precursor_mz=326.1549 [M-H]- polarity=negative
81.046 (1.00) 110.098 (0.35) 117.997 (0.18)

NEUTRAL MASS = 327.1617
FORMULA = C15H25N3O3S
GROUPS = amide; sulfone; pyrazole
SMILES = CCC(CC)n1nc(C)cc1C(=O)NC1CCS(=O)(=O)CC1
INSTRUMENT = Bruker timsTOF Pro 2
COLLISION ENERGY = 40 eV
CCS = 181.1
